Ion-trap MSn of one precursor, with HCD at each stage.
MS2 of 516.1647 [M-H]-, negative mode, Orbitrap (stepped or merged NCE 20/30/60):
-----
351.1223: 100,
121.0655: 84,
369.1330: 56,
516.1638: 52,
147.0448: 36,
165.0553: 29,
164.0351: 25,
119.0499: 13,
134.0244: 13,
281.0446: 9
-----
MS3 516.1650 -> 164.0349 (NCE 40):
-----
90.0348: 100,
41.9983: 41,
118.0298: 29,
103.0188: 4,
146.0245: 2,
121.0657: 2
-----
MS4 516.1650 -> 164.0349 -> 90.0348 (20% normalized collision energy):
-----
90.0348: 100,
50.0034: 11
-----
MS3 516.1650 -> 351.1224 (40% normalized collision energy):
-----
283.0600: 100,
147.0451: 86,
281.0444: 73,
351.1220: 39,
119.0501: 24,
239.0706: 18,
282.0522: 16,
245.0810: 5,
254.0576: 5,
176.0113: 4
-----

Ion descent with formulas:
C29H26NO8- -(C21H20O5)-> C8H6NO3- -(C2H2O3)-> C6H4N-
C29H26NO8- -(C8H7NO3)-> C21H19O5-
What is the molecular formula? C29H27NO8. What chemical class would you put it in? Benzene and substituted derivatives / Benzophenones. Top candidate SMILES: O=C(O)CCc1cc(C(=O)c2ccc(OC3CCCC3)cc2O)ccc1OCc1ccc2c(=O)[nH]oc2c1.
